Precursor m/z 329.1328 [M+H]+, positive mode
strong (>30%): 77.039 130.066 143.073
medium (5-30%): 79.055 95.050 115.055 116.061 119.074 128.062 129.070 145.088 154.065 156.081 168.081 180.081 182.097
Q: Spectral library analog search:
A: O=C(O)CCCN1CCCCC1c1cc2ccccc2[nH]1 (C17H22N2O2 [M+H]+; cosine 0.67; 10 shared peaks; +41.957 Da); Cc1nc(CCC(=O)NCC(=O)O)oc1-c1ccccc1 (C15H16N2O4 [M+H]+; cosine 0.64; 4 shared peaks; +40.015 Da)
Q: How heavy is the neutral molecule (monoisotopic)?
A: 328.1245
Q: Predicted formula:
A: C18H20N2O2S
Q: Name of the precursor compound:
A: N-{6H,7H,8H,9H-naphtho[1,2-d][1,3]thiazol-2-yl}-5-oxaspiro[2.4]heptane-1-carboxamide
Q: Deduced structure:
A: O=C(Nc1nc2c3c(ccc2s1)CCCC3)C1CC12CCOC2
Q: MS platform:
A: Bruker timsTOF Pro 2
Q: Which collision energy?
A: 60 eV
Q: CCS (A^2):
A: 185.5
